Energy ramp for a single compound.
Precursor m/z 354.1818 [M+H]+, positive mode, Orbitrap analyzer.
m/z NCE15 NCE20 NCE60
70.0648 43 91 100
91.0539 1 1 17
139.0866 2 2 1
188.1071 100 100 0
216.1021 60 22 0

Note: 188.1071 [C12H14NO+] is the top peak at low CE, replaced by 70.0648 [C4H8N+] once the energy is high.
fragments: 216.1021 C13H14NO2+; 188.1071 C12H14NO+; 91.0539 C7H7+; 70.0648 C4H8N+
formula: C20H23N3O3
smiles: COc1ccc(N(C)C(=O)C2CCCN2C(=O)Cc2ccccc2)cn1
